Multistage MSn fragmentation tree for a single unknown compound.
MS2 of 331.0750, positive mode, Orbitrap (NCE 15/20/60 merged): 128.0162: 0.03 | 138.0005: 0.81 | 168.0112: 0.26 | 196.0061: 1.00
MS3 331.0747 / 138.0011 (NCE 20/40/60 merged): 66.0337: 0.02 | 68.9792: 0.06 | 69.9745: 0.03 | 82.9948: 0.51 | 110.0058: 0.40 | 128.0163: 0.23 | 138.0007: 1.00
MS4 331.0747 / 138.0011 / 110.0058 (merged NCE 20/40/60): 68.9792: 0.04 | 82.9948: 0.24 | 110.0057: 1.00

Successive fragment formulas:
C16H15N2O4S+, minus C10H11NO3 gives C6H4NOS+, minus CO gives C5H4NS+
ADDUCT: [M+H]+
FORMULA: C16H14N2O4S
SMILES: CC(=O)c1ccc(NC(=O)CSc2ncccc2C(=O)O)cc1
